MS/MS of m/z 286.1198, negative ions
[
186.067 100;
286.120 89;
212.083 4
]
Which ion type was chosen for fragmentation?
[M-H]-
Formulas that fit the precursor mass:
C15H17N3O3 (+0.3 ppm), C10H18ClN7O (+3.3 ppm), C13H22NO4P (-5.5 ppm), C11H13N9O (+9.6 ppm); 28 CHNOPSFCl formulas within 10 ppm
From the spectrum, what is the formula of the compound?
C15H17N3O3
Compound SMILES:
CC(NC(=O)c1ccc(-n2ccnc2)cc1)C(C)C(=O)O
Compound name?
3-{[4-(1H-imidazol-1-yl)phenyl]formamido}-2-methylbutanoic acid
Which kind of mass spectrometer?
Bruker timsTOF Pro 2
Which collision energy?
20 eV
Collision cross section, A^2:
174.7
